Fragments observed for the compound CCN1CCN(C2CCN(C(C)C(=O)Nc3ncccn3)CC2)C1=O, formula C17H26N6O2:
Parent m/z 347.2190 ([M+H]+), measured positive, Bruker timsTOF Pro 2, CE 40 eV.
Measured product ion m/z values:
BEGIN PEAKS
* 98.098 -> 3
* 110.097 -> 13
* 113.072 -> 4
* 150.067 -> 6
* 153.103 -> 12
* 167.119 -> 100
* 181.135 -> 20
* 224.177 -> 40
END PEAKS
Ion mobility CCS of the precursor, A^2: 183.3
